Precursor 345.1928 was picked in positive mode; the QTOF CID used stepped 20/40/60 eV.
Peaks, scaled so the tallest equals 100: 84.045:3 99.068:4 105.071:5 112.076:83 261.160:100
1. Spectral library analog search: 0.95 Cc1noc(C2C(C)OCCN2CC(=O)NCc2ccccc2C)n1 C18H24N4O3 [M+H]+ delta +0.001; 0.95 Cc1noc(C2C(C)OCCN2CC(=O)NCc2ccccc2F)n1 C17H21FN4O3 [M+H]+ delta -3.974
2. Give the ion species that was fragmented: [M+H]+
3. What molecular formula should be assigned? C18H24N4O3
4. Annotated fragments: 261.160 C15H21N2O2+, 112.076 C6H10NO+, 105.071 C8H9+, 84.045 C4H6NO+
5. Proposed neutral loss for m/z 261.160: C3H4N2O
6. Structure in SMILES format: Cc1cccc(CNC(=O)CN2CCOC(C)C2c2nc(C)no2)c1
